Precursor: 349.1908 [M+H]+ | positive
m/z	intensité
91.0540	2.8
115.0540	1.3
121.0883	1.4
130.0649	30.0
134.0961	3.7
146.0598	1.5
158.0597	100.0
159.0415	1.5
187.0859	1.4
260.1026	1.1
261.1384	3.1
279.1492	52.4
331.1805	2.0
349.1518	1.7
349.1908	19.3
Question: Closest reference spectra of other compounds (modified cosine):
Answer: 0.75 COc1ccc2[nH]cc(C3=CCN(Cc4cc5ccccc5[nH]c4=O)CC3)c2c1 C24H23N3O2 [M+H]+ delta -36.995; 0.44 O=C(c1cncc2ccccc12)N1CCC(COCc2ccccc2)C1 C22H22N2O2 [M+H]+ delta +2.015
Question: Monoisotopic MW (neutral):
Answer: 348.1838
Question: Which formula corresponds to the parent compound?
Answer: C22H24N2O2
Question: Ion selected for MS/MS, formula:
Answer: C22H25N2O2+
Question: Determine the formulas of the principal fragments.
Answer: 279.1492 C18H19N2O+; 261.1384 C18H17N2+; 158.0597 C10H8NO+; 134.0961 C9H12N+; 130.0649 C9H8N+
Question: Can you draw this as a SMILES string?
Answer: CCCC(=O)N(Cc1cc2ccccc2[nH]c1=O)c1ccc(C)c(C)c1
Question: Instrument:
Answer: Orbitrap ID-X
Question: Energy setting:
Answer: NCE 20/30/60 merged
